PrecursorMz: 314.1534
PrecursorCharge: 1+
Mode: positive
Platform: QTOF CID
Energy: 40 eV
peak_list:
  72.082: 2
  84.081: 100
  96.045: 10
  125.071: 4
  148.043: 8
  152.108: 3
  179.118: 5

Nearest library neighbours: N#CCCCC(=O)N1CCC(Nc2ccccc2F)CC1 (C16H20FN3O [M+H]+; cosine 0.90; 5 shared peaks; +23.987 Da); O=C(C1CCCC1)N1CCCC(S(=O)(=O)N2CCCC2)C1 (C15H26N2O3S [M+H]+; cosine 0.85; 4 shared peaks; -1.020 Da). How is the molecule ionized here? [M+H]+. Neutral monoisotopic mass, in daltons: 313.1460. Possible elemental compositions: C14H23N3O3S (+0.4 ppm), C13H25ClFNO4 (+1.6 ppm), C14H21ClFN5 (-2.6 ppm); 33 CHNOPSFCl formulas within 10 ppm. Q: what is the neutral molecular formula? C14H23N3O3S. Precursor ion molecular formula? C14H24N3O3S+. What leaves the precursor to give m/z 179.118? C4H9NO2S. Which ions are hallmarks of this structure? 84.081 = tetrahydropyridinium (piperidine type). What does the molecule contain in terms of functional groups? amide; nitrile; sulfonamide; piperidine; pyrrolidine. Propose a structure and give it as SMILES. N#CCCCC(=O)N1CCC(S(=O)(=O)N2CCCC2)CC1.
